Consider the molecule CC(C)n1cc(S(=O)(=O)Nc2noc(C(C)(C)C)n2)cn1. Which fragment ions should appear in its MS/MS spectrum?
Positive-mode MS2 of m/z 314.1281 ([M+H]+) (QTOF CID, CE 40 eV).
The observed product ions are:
short, up to 5% at m/z 96.057 [C4H6N3+]	142.098 [C6H12N3O+]	204.044 [C6H10N3O3S+].
medium, 5 to 30% at m/z 83.025	114.997 [C3H3N2OS+]	124.062	173.038 [C6H9N2O2S+].
tall, over 30% at m/z 130.992 [C3H3N2O2S+].
